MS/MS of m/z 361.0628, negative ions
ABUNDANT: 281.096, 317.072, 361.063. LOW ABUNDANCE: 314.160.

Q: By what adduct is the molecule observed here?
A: [M-H]-
Q: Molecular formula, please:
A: C14H19ClN2O5S
Q: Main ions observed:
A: 317.072 C13H18ClN2O3S-, 281.096 C13H17N2O3S-
Q: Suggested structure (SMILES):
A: C1CN(CC(C)NS(=O)(=O)c2ccc(C(=O)O)c(Cl)c2)CCO1
Q: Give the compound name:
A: 2-chloro-4-{[1-(morpholin-4-yl)propan-2-yl]sulfamoyl}benzoic acid
Q: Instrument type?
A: Bruker timsTOF Pro 2
Q: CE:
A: 20 eV
Q: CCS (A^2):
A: 179.2
